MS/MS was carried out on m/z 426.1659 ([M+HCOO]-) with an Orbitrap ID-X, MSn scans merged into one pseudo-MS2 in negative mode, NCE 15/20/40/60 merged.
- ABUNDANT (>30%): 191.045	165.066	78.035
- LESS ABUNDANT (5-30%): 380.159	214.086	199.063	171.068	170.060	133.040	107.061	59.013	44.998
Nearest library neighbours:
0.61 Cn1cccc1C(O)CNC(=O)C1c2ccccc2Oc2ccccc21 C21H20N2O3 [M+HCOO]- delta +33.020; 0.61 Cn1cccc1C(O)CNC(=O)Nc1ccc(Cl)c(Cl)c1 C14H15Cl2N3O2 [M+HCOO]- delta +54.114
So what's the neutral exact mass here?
381.1689
Formulas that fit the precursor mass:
C21H23N3O4 (-3.0 ppm), C21H29ClFNS (-4.3 ppm), C13H24FN5O7 (+4.5 ppm); 41 CHNOPSFCl formulas within 5 ppm
Deduce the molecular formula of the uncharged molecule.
C21H23N3O4
The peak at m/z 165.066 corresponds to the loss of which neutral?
C14H15NO4
Functional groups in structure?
amide; lactam; methoxy; benzene ring; pyridine; morpholine
Report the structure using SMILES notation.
COc1ccc(C2C(C(=O)NCc3ccncc3)OCC(=O)N2C2CC2)cc1
